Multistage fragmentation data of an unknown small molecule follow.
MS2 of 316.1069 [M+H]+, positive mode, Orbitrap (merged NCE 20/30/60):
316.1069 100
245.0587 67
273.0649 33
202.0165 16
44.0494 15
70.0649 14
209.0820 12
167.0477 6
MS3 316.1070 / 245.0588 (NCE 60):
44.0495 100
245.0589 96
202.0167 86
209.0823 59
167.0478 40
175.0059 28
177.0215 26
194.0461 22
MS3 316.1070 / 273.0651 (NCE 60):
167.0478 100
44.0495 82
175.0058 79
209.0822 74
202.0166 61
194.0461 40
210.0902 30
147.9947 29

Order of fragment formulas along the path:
C14H15ClN7+, minus C2H5N gives C12H10ClN6+
formula: C14H14ClN7
smiles: Clc1ccc(-n2nnc3c(N4CCNCC4)ncnc32)cc1
name: 3-(4-chlorophenyl)-7-(piperazin-1-yl)-3H-[1,2,3]triazolo[4,5-d]pyrimidine
